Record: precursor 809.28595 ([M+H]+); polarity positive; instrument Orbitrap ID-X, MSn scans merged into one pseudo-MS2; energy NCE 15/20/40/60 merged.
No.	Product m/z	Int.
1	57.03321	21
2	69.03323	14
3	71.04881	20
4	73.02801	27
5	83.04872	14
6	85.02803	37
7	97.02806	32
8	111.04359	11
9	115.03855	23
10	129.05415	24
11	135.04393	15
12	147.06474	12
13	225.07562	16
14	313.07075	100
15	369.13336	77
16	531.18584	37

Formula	C38H48O19
Fragments	531.18584 C27H31O11+, 369.13336 C21H21O6+, 97.02806 C5H5O2+, 85.02803 C4H5O2+, 73.02801 C3H5O2+
Class	Phenylpropanoids and polyketides > Flavonoids > Flavonoid glycosides
Np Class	Shikimates and Phenylpropanoids; Flavonoids
Smiles	COc1ccc(-c2oc3c(CC=C(C)C)c(OC4OC(CO)C(O)C(O)C4O)cc(O)c3c(=O)c2OC2OC(C)C(O)C(O)C2OC2OCC(O)C(O)C2O)cc1
Name	Epimedin B
Main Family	Berberidaceae
